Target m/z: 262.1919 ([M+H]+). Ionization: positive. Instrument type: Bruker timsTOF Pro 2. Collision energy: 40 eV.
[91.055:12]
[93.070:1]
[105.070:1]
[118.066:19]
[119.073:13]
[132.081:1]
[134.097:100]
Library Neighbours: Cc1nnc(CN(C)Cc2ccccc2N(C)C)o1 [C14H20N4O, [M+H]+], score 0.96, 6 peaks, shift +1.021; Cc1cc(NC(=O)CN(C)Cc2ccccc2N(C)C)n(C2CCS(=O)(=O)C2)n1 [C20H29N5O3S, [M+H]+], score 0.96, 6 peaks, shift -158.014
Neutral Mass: 261.1841
Formula: C15H23N3O
Groups: amide; tertiary amine; aniline nitrogen; benzene ring; pyrrolidine
Smiles: CNC(=O)C1CCCN1Cc1ccccc1N(C)C
Name: 1-{[2-(dimethylamino)phenyl]methyl}-N-methylpyrrolidine-2-carboxamide
